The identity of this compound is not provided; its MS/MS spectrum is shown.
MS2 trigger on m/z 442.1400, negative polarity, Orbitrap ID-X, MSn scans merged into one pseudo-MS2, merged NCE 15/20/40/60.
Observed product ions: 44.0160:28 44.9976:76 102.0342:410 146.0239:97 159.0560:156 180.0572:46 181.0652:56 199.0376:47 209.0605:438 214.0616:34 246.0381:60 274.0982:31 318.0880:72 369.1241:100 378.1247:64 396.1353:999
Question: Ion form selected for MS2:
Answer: [M+HCOO]-
Question: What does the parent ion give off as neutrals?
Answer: CH2O2 (formic acid from the adduct) to 396.1353
Question: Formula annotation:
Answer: C24H19N3O3
Question: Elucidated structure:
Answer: Cn1nc(CNC(=O)c2ccccc2C(=O)c2ccccc2)c2ccccc2c1=O
